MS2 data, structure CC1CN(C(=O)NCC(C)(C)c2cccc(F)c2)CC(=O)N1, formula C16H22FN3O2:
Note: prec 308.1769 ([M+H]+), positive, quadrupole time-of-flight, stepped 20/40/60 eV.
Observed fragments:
strong (>30%): 87.092 109.045 113.071 115.087 308.177
medium (5-30%): 70.065 141.066 151.092 158.093
weak (<5%): 72.044 83.029 86.060 101.071 123.061 251.154 280.184
CCS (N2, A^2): 171.4
